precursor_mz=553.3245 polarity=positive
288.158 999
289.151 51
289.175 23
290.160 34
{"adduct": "[2M+Na]+", "formula": "C15H23NO3", "fragments": "288.158 C15H23NNaO3+", "instrument": "Bruker timsTOF Pro 2", "collision_energy": "40 eV", "ccs": "237.8"}
